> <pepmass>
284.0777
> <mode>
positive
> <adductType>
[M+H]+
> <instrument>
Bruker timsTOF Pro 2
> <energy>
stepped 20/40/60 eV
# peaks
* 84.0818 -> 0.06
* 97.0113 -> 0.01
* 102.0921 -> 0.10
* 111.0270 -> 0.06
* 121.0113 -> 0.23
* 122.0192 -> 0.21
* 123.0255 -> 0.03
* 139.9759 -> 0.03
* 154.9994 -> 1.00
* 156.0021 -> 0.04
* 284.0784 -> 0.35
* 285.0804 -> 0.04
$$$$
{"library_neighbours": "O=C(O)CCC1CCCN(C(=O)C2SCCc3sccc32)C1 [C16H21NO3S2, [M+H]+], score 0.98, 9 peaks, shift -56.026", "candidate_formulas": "C13H17NO2S2 (+1.2 ppm), C10H10FN5O4 (-4.4 ppm), C12H14ClN3O3 (-6.9 ppm), C5H13F4N5O2S (-7.7 ppm); 32 CHNOPSFCl formulas within 10 ppm", "formula": "C13H17NO2S2", "fragments": "154.9994 C7H7S2+; 122.0192 C7H6S+; 121.0113 C7H5S+", "smiles": "O=C(C1SCCc2sccc21)N1CCCC(O)C1"}
